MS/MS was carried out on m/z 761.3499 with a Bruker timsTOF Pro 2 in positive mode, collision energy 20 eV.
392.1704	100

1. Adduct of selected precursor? [2M+Na]+
2. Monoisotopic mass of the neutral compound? 369.1801
3. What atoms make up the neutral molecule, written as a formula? C19H23N5O3
4. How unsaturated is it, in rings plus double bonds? 11
